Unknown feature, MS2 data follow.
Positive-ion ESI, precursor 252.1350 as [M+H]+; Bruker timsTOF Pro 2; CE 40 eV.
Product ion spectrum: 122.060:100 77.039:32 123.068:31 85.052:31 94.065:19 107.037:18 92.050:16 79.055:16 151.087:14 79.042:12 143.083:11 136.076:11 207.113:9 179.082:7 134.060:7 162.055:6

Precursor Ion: C12H18N3O3+
Fragments: 123.068 C7H9NO+, 122.060 C7H8NO+, 77.039 C6H5+
Formula: C12H17N3O3
Name: 4-[(6-methoxypyridin-2-yl)methyl]morpholine-2-carboxamide
Smiles: COc1cccc(CN2CCOC(C(N)=O)C2)n1
